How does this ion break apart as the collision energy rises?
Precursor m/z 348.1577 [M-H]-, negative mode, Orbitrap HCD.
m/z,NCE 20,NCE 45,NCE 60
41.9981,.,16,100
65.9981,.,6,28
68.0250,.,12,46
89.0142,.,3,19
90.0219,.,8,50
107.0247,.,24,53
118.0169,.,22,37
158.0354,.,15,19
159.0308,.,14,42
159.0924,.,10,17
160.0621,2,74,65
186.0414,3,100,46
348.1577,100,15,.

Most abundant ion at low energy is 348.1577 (C18H18N7O-); at high energy it is 41.9981 (CNO-).
State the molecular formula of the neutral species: C18H19N7O. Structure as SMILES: O=C(Nc1ccc(-n2nccn2)nc1)N1CCC(c2cccnc2)CC1.
